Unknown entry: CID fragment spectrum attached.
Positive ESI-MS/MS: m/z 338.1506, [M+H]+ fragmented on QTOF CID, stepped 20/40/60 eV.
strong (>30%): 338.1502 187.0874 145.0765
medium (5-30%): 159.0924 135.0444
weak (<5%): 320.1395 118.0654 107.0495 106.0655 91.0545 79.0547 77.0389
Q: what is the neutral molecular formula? C19H19N3O3
Top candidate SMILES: c1(C)cccc2[nH]c(CCC(=O)NCc3cccc(C(=O)O)c3)nc12
